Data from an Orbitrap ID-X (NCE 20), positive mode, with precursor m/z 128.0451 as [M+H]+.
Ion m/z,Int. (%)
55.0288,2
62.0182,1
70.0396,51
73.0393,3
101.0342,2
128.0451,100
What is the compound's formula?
C4H5N3O2
Precursor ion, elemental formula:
C4H6N3O2+
Q: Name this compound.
Azole-TP 1,2,4 triazole acetic acid
Molecular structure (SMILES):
O=C(O)Cn1cncn1
